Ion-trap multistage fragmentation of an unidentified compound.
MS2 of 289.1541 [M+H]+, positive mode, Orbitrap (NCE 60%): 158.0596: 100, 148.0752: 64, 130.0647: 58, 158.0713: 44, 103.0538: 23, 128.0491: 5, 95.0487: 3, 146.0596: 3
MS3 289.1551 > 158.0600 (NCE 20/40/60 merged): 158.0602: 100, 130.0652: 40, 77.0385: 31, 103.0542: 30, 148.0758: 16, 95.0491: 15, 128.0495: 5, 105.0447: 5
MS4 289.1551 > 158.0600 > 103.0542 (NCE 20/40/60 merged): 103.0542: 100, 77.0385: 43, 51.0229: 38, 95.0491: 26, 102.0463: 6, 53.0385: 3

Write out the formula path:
C16H21N2O3+ -(C6H13NO2)-> C10H8NO+ -(C2HNO)-> C8H7+
FORMULA	C16H20N2O3
SMILES	CCC(C)C(NC(=O)c1ccc2c(ccn2C)c1)C(=O)O
